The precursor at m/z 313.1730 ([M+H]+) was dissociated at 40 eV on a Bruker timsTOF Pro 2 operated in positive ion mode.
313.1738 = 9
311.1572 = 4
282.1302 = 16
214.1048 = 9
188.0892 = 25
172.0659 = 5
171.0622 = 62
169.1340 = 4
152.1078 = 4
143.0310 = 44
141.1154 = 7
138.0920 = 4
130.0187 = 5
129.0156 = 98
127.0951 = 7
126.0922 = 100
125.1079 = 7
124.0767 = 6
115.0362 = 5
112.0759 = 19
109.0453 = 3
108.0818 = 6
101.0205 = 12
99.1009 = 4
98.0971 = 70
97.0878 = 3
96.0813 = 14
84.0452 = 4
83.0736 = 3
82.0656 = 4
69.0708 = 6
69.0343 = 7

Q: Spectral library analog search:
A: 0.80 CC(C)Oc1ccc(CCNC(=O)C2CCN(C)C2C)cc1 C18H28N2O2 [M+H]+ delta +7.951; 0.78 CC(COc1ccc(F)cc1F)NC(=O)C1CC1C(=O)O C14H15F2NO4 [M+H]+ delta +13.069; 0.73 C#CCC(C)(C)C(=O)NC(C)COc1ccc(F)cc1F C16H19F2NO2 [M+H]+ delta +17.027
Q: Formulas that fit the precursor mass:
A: C11H28N4O2S2 (+1.1 ppm), C16H22F2N2O2 (+2.5 ppm), C14H27F2O3P (-2.8 ppm), C9H19F3N8O (+7.5 ppm), C14H30FO2PS (-9.9 ppm); 27 CHNOPSFCl formulas within 10 ppm
Q: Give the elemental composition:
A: C16H22F2N2O2
Q: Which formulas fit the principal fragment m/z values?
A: 282.1302 C15H18F2NO2+; 188.0892 C9H12F2NO+; 171.0622 C9H9F2O+; 143.0310 C7H5F2O+; 129.0156 C6H3F2O+; 126.0922 C7H12NO+; 112.0759 C6H10NO+; 98.0971 C6H12N+
Q: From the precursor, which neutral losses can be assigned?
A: CH5N (methylamine) to 282.1302
Q: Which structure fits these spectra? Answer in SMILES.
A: CC(COc1ccc(F)cc1F)NC(=O)C1CCN(C)C1C
